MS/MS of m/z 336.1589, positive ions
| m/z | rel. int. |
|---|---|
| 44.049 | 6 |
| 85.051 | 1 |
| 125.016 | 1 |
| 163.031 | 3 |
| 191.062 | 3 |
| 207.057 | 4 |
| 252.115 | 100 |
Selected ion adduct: [M+H]+
Candidate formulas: C13H25N3O5S (+0.4 ppm), C16H22ClN5O (+1.0 ppm), C8H20F3N7O4 (-3.8 ppm); 24 CHNOPSFCl formulas within 5 ppm
Deduce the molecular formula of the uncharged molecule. C16H22ClN5O
Formula, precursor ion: C16H23ClN5O+
How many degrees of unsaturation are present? 8
Structure, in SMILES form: c1(C(C)NCC2(c3ccc(Cl)cc3)CCOCC2)nnnn1C
Instrument: Orbitrap ID-X
CE: NCE 20
